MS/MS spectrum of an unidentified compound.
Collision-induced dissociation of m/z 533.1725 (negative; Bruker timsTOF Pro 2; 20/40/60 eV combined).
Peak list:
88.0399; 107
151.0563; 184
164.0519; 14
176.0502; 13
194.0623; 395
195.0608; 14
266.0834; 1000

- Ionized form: [2M-H]-
- Which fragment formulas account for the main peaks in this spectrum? 266.0834 C13H13FNO4-; 194.0623 C10H9FNO2-; 151.0563 C9H8FO-
- Identify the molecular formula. C13H14FNO4
- DBE: 7
- Can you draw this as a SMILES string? O=C(O)CCNC(=O)C1COc2ccc(F)cc2C1
